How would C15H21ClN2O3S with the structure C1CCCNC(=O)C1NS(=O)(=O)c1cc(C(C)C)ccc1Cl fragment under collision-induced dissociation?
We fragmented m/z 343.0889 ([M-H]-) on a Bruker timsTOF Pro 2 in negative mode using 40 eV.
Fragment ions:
mz 77.966 h 3 ann NO2S-
mz 98.932 h 7
mz 127.088 h 2 ann C6H11N2O-
mz 132.081 h 5
mz 153.047 h 2 ann C9H10Cl-
mz 168.058 h 17
mz 196.044 h 3 ann C9H10NO2S-
mz 217.010 h 22 ann C9H10ClO2S-
mz 232.021 h 100 ann C9H11ClNO2S-
mz 343.089 h 12 ann C15H20ClN2O3S-
CCS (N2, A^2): 178.0
